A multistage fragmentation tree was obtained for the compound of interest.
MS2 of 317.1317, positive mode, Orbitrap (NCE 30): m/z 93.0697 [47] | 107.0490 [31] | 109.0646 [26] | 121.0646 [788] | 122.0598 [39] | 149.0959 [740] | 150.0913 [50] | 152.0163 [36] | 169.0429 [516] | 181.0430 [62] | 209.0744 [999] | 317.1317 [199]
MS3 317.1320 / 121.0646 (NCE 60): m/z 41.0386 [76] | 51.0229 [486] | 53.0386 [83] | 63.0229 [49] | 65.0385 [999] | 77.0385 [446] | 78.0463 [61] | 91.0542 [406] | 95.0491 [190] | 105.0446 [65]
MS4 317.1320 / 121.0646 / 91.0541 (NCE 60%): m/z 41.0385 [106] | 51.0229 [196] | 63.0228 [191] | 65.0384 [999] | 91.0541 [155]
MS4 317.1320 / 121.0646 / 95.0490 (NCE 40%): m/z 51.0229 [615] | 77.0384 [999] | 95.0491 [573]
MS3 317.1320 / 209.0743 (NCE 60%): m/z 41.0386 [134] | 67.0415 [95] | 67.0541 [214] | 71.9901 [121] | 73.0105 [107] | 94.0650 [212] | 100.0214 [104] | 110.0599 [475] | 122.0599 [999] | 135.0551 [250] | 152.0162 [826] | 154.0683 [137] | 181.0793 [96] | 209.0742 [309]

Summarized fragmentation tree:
C17H21N2O2S+, minus C9H12N2OS gives C8H9O+, minus CH2O gives C7H7+
C17H21N2O2S+, minus C9H12N2OS gives C8H9O+, minus C2H2 gives C6H7O+
C17H21N2O2S+, minus C7H8O gives C10H13N2OS+
1. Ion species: [M+H]+
2. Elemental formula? C17H20N2O2S
3. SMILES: Cc1ccc(OCCCSc2nc(=O)c3c([nH]2)CCC3)cc1
